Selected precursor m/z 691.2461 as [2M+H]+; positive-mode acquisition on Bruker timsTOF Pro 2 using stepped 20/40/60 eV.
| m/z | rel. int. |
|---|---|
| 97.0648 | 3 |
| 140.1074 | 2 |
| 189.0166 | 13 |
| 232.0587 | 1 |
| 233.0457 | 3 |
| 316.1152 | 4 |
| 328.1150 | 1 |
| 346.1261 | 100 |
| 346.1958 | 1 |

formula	C16H18F3NO4
fragments	346.1261 C16H19F3NO4+, 316.1152 C15H17F3NO3+, 97.0648 C6H9O+
groups	amide; benzene ring; morpholine; trifluoromethyl
smiles	O=C(c1ccccc1OC(F)(F)F)N1CCOC2(CCOCC2)C1
name	4-[2-(trifluoromethoxy)benzoyl]-1,9-dioxa-4-azaspiro[5.5]undecane
